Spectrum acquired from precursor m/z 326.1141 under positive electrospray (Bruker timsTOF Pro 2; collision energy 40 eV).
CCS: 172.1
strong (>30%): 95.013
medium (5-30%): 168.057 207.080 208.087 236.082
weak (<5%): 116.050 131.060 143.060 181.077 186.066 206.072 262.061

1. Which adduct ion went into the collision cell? [M+H]+
2. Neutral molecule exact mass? 325.1063
3. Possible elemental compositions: C17H15N3O4 (+1.7 ppm), C9H19F4N3O3S (-4.6 ppm), C10H12FN9O3 (+6.5 ppm), C17H16ClN5 (-8.0 ppm), C15H14F3N3O2 (+9.3 ppm); 54 CHNOPSFCl formulas within 10 ppm
4. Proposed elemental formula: C17H15N3O4
5. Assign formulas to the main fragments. 236.082 C14H10N3O+, 208.087 C13H10N3+, 95.013 C5H3O2+
6. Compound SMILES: CCOC(=O)c1ccn(-c2ccccc2NC(=O)c2ccoc2)n1
